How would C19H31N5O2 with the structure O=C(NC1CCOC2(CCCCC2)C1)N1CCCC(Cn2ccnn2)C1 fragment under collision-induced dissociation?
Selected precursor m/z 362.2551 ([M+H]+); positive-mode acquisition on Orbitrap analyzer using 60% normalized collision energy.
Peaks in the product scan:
major, over 30%	98.0961 [C6H12N+]	193.1082 [C9H13N4O+]
moderate, 5 to 30%	44.0493 [C2H6N+]	55.0540 [C4H7+]	67.0539 [C5H7+]	70.0397 [C2H4N3+]	79.0539 [C6H7+]	81.0696 [C6H9+]	93.0696 [C7H9+]	107.0852 [C8H11+]	111.0550 [C5H7N2O+]	141.1020 [C7H13N2O+]
